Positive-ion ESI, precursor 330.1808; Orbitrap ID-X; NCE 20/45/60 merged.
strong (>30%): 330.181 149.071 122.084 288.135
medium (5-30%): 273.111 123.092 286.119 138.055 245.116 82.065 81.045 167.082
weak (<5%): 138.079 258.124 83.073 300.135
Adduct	[M+H]+
Neutral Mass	329.1739
Precursor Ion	C18H24N3O3+
Fragments	288.135 C15H18N3O3+, 149.071 C8H9N2O+, 122.084 C7H10N2+
Neutral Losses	C3H6 (propene) to 288.135
Formula	C18H23N3O3
Rdbe	9
Groups	amide; methoxy; benzene ring; imidazole
Smiles	C(C)(C)Oc1cc(NC(=O)c2cnc3n2CCCC3)ccc1OC
